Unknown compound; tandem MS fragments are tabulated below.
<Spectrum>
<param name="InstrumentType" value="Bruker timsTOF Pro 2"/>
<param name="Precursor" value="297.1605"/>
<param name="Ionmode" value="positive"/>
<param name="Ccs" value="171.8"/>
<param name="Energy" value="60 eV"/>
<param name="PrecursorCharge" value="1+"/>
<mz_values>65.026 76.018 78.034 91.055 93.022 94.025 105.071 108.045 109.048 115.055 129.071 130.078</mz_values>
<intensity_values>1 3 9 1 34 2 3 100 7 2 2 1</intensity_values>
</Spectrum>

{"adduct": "[M+H]+", "formula": "C18H20N2O2", "groups": "amide; methoxy; benzene ring; pyridine; pyrrolidine", "smiles": "COc1ccc(C(=O)N2CCC(c3ccccc3C)C2)nc1", "name": "5-methoxy-2-[3-(2-methylphenyl)pyrrolidine-1-carbonyl]pyridine"}
